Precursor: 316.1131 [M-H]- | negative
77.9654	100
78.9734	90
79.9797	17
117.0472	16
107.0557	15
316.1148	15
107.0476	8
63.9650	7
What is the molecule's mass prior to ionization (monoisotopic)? 317.1198. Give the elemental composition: C16H19N3O2S. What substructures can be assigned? sulfonamide, benzene ring, pyridine, pyrrolidine. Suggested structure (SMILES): NS(=O)(=O)c1cccnc1N1CCC(Cc2ccccc2)C1. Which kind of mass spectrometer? Bruker timsTOF Pro 2. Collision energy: 60 eV. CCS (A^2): 175.3.
